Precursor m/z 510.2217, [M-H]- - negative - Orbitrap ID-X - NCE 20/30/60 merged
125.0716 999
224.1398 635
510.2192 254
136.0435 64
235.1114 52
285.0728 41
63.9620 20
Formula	C23H37N5O4S2
Precursor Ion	C23H36N5O4S2-
Fragments	285.0728 C12H17N2O2S2-, 224.1398 C11H18N3O2-, 136.0435 C4H10NO2S-, 125.0716 C6H9N2O-
Class	Benzenoids > Benzene and substituted derivatives
Smiles	CCNCCS(=O)(=O)NCC1(c2ccccc2)SC(NC(=O)C(C)(C)C)=NN1C(=O)C(C)(C)C
Name	Litronesib
